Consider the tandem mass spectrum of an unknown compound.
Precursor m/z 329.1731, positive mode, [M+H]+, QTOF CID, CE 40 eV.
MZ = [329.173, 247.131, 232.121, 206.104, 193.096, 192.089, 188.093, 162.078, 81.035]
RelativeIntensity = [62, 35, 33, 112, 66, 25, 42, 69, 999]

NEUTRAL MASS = 328.1648
PRECURSOR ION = C16H21N6O2+
FRAGMENTS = 247.131 C11H15N6O+, 206.104 C9H12N5O+, 188.093 C9H10N5+, 162.078 C7H8N5+, 81.035 C5H5O+
FORMULA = C16H20N6O2
RDBE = 10
GROUPS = alcohol, tertiary amine, aniline nitrogen, piperazine, furan, pyrazole, pyrimidine
SMILES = OCCn1ncc2c(N3CCN(Cc4ccco4)CC3)ncnc21
